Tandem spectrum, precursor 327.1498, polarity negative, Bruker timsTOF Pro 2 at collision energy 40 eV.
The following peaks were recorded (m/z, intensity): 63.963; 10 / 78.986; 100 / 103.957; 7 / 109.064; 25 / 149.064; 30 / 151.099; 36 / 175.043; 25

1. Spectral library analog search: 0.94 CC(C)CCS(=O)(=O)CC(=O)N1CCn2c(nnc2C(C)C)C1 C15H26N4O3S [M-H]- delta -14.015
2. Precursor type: [M-H]-
3. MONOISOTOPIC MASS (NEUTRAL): 328.1569
4. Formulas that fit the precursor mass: C14H24N4O3S (+0.5 ppm), C13H26ClFN2O4 (+1.7 ppm), C13H28O7S (+4.6 ppm), C10H26ClN6O2P (+8.3 ppm), C16H22F2N2O3 (-8.4 ppm); 41 CHNOPSFCl formulas within 10 ppm
5. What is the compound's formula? C14H24N4O3S
6. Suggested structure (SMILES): C(C)(C)CCS(=O)(=O)CC(=O)N1CCn2c(CC)nnc2C1
7. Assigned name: 1-{3-ethyl-5H,6H,7H,8H-[1,2,4]triazolo[4,3-a]pyrazin-7-yl}-2-(3-methylbutanesulfonyl)ethan-1-one
